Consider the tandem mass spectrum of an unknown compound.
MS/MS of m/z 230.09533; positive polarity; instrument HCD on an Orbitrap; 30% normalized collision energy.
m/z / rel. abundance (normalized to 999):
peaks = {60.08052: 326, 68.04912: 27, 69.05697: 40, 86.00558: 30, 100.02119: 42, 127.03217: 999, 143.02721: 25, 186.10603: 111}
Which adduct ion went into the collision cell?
[M]+
Neutral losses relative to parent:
CO2 (carbon dioxide) to 186.10603
Which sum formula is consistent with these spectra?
C9H16N3O2S+
Biosynthetic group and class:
Alkaloids; Histidine alkaloids
Substructures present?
carboxylic acid, quaternary ammonium, imidazole
Compound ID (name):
trimethyl-[(2S)-1-oxidanyl-1-oxidanylidene-3-(2-sulfanylidene-1,3-dihydroimidazol-4-yl)propan-2-yl]azanium
Give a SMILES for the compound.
C[N+](C)(C)C(Cc1c[nH]c(=S)[nH]1)C(=O)O
